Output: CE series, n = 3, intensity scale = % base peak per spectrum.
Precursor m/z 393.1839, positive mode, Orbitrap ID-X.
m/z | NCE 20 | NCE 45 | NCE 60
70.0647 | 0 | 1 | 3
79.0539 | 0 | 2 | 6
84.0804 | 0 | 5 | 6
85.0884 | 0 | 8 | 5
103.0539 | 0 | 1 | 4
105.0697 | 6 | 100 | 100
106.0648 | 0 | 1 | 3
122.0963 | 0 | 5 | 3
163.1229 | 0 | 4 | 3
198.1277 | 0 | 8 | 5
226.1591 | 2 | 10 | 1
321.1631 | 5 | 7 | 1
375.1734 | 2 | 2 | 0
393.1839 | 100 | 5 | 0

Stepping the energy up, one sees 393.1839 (C20H29N2O4S+) lose its lead to 105.0697 (C8H9+).
Adduct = [M+H]+
Fragments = 105.0697 C8H9+
Formula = C20H28N2O4S
Smiles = CC1OC2(CC3CCC(C2)N3S(=O)(=O)CCc2ccccc2)CN(C)C1=O
